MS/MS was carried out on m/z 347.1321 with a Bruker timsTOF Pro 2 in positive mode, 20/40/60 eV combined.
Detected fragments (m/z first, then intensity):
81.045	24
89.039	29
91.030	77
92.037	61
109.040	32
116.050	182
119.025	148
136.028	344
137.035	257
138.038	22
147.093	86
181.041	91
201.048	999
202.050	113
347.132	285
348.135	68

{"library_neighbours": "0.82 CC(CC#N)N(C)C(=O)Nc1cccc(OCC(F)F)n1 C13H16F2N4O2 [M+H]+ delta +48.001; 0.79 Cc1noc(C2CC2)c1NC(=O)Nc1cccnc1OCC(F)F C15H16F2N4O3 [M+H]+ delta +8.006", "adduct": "[M+H]+", "formula": "C17H16F2N4O2", "fragments": "201.048 C8H7F2N2O2+, 181.041 C8H6FN2O2+, 137.035 C6H5N2O2+, 136.028 C6H4N2O2+, 92.037 C5H4N2+", "smiles": "CN(Cc1cccc(C#N)c1)C(=O)Nc1cccnc1OCC(F)F"}
